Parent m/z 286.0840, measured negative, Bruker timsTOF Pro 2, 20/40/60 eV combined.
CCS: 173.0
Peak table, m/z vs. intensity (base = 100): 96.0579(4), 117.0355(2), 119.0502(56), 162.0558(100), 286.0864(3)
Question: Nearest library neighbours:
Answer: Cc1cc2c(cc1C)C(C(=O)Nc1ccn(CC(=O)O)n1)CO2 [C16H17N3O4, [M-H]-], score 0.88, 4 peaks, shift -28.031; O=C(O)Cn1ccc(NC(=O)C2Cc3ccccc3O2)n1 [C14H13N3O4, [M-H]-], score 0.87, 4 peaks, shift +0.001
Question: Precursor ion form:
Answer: [M-H]-
Question: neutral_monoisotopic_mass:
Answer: 287.0906
Question: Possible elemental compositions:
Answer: C9H16F3N3O2S (-0.9 ppm), C14H13N3O4 (+2.3 ppm), C9H19F2N3OS2 (-8.7 ppm); 35 CHNOPSFCl formulas within 10 ppm
Question: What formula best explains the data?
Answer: C14H13N3O4
Question: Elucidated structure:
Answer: O=C(O)Cn1ccc(NC(=O)C2COc3ccccc32)n1
Question: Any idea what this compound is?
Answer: 2-[3-(2,3-dihydro-1-benzofuran-3-amido)-1H-pyrazol-1-yl]acetic acid
